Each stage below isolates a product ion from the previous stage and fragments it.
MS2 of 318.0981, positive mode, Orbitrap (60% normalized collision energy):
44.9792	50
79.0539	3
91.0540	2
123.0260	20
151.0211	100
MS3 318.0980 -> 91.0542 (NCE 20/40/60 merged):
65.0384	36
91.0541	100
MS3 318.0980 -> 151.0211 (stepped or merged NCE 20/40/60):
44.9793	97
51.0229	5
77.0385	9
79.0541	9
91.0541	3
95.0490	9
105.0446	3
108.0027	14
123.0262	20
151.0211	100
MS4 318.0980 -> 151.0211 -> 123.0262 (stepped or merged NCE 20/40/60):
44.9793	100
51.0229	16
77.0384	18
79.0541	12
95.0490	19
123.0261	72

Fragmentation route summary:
C17H20NOS2+ -(C9H13NS)-> C8H7OS+ -(CO)-> C7H7S+
1. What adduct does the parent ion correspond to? [M+H]+
2. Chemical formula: C17H19NOS2
3. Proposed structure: CSc1ccccc1C(=O)N1CCC(c2cccs2)CC1
